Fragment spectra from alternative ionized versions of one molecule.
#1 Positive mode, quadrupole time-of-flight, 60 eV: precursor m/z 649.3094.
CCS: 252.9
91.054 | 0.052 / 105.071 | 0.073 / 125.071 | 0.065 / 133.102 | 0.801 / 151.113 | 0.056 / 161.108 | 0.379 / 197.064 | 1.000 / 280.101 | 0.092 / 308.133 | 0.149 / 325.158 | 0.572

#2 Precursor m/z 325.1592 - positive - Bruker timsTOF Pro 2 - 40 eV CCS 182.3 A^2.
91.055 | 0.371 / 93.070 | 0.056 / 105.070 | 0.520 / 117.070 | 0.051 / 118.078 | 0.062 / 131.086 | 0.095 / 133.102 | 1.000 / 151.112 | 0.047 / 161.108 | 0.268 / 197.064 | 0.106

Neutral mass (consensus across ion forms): 324.1511 from 649.3094 as [2M+H]+, 324.1519 from 325.1592 as [M+H]+
formula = C16H24N2O3S
fragments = from the [M+H]+ precursor, 197.064 C10H13O2S+, 133.102 C10H13+, 131.086 C10H11+, 118.078 C9H10+, 117.070 C9H9+
smiles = CC(C)(C)c1ccc(S(=O)(=O)NC2CCNC(=O)CC2)cc1
